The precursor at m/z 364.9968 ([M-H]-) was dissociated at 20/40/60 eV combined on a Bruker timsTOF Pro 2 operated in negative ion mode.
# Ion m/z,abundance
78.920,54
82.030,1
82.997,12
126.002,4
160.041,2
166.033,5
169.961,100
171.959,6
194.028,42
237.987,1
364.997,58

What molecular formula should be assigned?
C15H15BrN2O2S
Output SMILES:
O=C(CCCNC(=O)c1ccsc1)Nc1ccc(Br)cc1
